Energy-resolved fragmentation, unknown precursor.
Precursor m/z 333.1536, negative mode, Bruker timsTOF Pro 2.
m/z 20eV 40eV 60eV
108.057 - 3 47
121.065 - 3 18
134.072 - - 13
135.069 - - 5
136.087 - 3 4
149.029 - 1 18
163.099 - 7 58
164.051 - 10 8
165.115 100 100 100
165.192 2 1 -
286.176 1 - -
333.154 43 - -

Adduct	[M-H]-
Fragments	165.115 C8H13N4-, 163.099 C8H11N4-, 134.072 C7H8N3-, 121.065 C8H9O-, 108.057 C5H6N3-
Formula	C17H20F2N4O
Smiles	Cc1nc(C2CCN(C(=O)C(C)c3c(F)cccc3F)CC2)n[nH]1
